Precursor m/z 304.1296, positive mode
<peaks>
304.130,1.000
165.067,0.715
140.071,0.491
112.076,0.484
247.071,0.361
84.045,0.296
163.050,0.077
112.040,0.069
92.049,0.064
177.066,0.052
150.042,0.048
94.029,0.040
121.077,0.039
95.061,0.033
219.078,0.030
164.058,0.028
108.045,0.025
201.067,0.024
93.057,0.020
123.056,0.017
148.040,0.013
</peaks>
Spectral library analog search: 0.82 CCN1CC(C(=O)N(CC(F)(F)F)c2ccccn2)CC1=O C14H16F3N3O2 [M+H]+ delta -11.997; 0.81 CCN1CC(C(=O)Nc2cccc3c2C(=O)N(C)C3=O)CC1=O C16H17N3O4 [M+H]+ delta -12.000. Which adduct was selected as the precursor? [M+H]+. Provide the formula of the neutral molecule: C15H17N3O4. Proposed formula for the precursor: C15H18N3O4+. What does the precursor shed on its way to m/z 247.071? C3H7N. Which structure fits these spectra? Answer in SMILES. CCN1CC(C(=O)Nc2ccc3c(c2)oc(=O)n3C)CC1=O. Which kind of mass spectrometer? Bruker timsTOF Pro 2. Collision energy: stepped 20/40/60 eV. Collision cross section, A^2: 179.4.
